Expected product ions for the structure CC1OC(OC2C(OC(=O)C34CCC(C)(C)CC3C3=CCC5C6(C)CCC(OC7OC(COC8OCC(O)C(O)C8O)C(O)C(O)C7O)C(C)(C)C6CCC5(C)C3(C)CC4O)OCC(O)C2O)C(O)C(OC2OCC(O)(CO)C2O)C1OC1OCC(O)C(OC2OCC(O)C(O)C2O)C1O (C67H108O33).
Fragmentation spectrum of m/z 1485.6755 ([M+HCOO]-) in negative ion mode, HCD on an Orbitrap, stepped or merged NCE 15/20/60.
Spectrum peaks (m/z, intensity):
71.013, 0.89
73.029, 0.51
85.029, 1.00
89.024, 0.43
113.024, 0.54
115.040, 0.57
131.035, 0.58
